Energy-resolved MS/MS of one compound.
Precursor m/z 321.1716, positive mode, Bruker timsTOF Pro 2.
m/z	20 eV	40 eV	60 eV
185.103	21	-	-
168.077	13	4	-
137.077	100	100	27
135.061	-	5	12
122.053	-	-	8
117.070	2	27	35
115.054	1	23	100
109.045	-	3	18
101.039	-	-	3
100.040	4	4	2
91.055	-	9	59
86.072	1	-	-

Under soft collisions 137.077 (C9H10F+) leads; under hard collisions 115.054 (C9H7+) leads.
Adduct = [M+H]+
Formula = C16H21FN4O2
Name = 3-[3-(dimethylamino)-1,2,4-oxadiazol-5-yl]-N-[(1R)-1-(4-fluoro-3-methylphenyl)ethyl]propanamide
Smiles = n1c(N(C)C)noc1CCC(=O)NC(C)c1ccc(F)c(C)c1
